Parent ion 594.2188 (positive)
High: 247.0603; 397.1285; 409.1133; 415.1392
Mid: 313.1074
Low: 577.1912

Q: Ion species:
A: [M+NH4]+
Q: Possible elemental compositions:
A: C28H32O13 (+1.2 ppm), C26H28N10O2S2 (+2.0 ppm), C20H37ClN4O11S (-3.2 ppm); 365 CHNOPSFCl formulas within 5 ppm
Q: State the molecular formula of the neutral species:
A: C28H32O13
Q: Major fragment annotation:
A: 577.1912 C28H33O13+, 415.1392 C22H23O8+, 409.1133 C19H21O10+, 397.1285 C22H21O7+, 313.1074 C18H17O5+, 247.0603 C13H11O5+
Q: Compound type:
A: Lignans, neolignans and related compounds / Lignan glycosides
Q: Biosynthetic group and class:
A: Shikimates and Phenylpropanoids > Lignans > Arylnaphthalene and aryltetralin lignans
Q: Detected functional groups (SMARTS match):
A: lactone, alcohol, methoxy, glycoside, benzene ring
Q: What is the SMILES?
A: COc1cc(C2c3cc4c(c(OC5OC(CO)C(O)C(O)C5O)c3CC3COC(=O)C32)OCO4)cc(OC)c1OC
Q: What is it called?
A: (-)-beta-Peltatin-5-o-beta-D-glucopyranoside
Q: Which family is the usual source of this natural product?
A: Berberidaceae
Q: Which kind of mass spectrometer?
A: Orbitrap ID-X
Q: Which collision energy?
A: NCE 15%
